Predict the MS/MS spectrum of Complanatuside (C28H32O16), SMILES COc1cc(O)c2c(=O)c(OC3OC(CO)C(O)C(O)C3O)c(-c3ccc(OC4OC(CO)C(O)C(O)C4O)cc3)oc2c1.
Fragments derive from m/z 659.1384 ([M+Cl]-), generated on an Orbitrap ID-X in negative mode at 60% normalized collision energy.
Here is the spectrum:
165.019 404
255.029 141
256.037 145
271.060 505 C15H11O5-
283.024 999
284.032 442
298.047 405
299.055 563 C16H11O6-
